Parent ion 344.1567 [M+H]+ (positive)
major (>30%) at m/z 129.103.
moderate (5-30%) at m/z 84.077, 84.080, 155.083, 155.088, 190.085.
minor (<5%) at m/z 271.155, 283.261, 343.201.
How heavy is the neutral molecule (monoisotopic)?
343.1508
Best-fit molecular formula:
C16H20F3N3O2
Assigned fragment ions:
155.083 C7H11N2O2+, 129.103 C6H13N2O+, 84.080 C5H10N+
Count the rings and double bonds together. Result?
7
Can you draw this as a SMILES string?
O=C(NCC(c1ccccc1)C(F)(F)F)NC1CCCCNC1=O
Annotated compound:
1-(2-oxoazepan-3-yl)-3-(3,3,3-trifluoro-2-phenylpropyl)urea
Instrument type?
Bruker timsTOF Pro 2
Collision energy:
20 eV
Collision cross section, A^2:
254.2
